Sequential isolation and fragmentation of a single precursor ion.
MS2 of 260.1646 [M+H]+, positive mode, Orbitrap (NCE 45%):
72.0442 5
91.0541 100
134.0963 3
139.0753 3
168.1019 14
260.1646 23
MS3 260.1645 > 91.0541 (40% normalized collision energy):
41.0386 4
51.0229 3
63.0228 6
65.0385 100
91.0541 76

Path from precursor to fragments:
C16H22NO2+ -(C9H15NO2)-> C7H7+
{"formula": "C16H21NO2", "smiles": "c1ccc(CN2CC3CCC(C2)C32OCCO2)cc1"}
